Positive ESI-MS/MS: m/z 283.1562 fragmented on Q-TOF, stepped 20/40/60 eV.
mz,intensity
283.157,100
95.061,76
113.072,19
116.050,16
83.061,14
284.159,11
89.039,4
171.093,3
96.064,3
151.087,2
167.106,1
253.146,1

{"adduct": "[M+H]+", "candidate_formulas": "C14H23N2O2P (-2.8 ppm), C16H18N4O (+3.1 ppm), C12H23FO6 (+3.7 ppm), C12H26O5S (-4.2 ppm), C8H22N6O3S (+5.4 ppm); 20 CHNOPSFCl formulas within 10 ppm", "formula": "C16H18N4O", "smiles": "Cn1nccc1C1OCCC1NCc1cccc(C#N)c1"}
